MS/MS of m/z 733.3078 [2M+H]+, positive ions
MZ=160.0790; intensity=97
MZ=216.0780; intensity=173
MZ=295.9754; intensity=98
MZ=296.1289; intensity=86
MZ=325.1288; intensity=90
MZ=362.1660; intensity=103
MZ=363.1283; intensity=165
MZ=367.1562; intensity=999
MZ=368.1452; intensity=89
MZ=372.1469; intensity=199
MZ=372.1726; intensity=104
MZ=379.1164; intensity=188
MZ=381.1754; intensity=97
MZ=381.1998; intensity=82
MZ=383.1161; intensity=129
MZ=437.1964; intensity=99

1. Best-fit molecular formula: C20H19FN4O2
2. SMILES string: COc1cccc(-n2nnc(C(=O)NC3CC3c3cccc(F)c3)c2C)c1
3. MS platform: Bruker timsTOF Pro 2
4. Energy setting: 20/40/60 eV combined
5. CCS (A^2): 266.0
